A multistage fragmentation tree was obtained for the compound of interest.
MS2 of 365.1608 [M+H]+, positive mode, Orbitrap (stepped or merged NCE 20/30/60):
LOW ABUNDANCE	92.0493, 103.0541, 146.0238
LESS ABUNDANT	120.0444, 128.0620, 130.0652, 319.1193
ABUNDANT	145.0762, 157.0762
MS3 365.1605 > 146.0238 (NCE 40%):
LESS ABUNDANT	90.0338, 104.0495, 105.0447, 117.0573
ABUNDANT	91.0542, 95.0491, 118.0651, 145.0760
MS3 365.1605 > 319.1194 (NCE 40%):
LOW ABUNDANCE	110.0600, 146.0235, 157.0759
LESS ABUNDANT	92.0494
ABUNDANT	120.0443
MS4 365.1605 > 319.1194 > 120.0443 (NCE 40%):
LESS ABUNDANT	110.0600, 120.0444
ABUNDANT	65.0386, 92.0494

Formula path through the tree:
C20H21N4O3+ -(C12H17N3O)-> C8H4NO2+
C20H21N4O3+ -(C2H6O)-> C18H15N4O2+ -(C11H9N3O)-> C7H6NO+
Q: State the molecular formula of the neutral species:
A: C20H20N4O3
Q: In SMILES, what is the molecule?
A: CCOC(=O)c1ccc(NC(=O)NCc2ccc(-n3cccn3)cc2)cc1
